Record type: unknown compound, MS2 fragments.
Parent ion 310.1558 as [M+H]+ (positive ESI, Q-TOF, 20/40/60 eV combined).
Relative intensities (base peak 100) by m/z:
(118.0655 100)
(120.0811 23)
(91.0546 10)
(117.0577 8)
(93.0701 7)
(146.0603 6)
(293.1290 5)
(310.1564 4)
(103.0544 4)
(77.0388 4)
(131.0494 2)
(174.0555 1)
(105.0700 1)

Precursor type [M+H]+; M(neutral) = 310.1558 - 1.0073 = 309.1485 Da.
We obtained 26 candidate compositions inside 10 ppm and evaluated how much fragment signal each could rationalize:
C15H20FN3O3 -1.1 ppm, 97%
C18H19N3O2 +2.6 ppm, 100%
C16H24NO3P -2.8 ppm, 97%
C17H24ClNO2 -3.3 ppm, 97%
Taking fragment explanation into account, C18H19N3O2 ranks highest (+2.6 ppm; RDBE 11).
Diagnostic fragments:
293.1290 C18H17N2O2+, loss of ammonia (H3N)
146.0603 C9H8NO+, loss of C9H12N2O
120.0811 C8H10N+, loss of C10H10N2O2
118.0655 C8H8N+, loss of C10H12N2O2
117.0577 C8H7N+, loss of C10H13N2O2
103.0544 C8H7+, loss of C10H13N3O2
93.0701 C7H9+, loss of C11H11N3O2
91.0546 C7H7+, loss of C11H13N3O2; benzyl/tropylium
77.0388 C6H5+, loss of C12H15N3O2; phenyl
Give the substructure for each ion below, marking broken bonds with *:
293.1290 *C(=O)c1cccc(CCNC(=O)N2Cc3ccccc3C2)c1
146.0603 *C(=O)N1Cc2ccccc2C1
120.0811 *N1Cc2ccccc2C1
118.0655 *N1Cc2ccccc2C1
Identified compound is N-[2-(3-carbamoylphenyl)ethyl]-2,3-dihydro-1H-isoindole-2-carboxamide; C18H19N3O2; NC(=O)c1cccc(CCNC(=O)N2Cc3ccccc3C2)c1
